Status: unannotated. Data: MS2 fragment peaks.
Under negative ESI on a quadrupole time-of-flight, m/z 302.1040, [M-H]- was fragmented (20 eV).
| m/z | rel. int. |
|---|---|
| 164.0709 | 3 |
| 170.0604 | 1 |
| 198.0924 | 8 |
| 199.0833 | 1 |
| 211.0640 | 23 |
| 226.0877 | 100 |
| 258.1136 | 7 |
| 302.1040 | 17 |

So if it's [M-H]-, the molecule itself is 302.1040 + 1.0073 = 303.1113 Da.
We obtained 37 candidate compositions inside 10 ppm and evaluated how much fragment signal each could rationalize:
C9H17N7O3S -0.3 ppm, 100%
C16H17NO5 +2.0 ppm, 100%
C8H21N3O7S +4.1 ppm, 100%
C10H18N5O4P +5.4 ppm, 100%
Fragment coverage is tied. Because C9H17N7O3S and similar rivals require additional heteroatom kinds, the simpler C16H17NO5 is chosen (+2.0 ppm; RDBE 9).
Main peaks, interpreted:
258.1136 C15H16NO3-, loss of carbon dioxide (CO2)
226.0877 C14H12NO2-, loss of C2H4O3
211.0640 C13H9NO2-, loss of C3H7O3
198.0924 C13H12NO-, loss of C3H4O4
The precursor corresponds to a C16H17NO5 species with structure COc1ccc(C)cc1C(=O)NCc1cc(C(=O)O)c(C)o1.
